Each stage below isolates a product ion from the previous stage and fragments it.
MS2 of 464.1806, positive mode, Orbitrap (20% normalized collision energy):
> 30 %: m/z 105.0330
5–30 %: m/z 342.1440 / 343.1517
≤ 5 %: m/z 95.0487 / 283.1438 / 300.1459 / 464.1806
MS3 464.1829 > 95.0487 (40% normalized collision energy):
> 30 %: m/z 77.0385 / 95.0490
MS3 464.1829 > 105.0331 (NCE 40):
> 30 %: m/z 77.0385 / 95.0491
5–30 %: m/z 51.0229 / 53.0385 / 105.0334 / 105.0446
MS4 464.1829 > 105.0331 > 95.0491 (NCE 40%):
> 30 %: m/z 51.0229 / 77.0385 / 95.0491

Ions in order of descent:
C25H26N3O6+ -(C18H21N3O5)-> C7H5O+
- What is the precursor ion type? [M+H]+
- Molecular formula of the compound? C25H25N3O6
- Translate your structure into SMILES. c1ccc(C(=O)Nc2cc(OCC)c(NC(=O)c3ccc(C)c([N+](=O)[O-])c3)cc2OCC)cc1
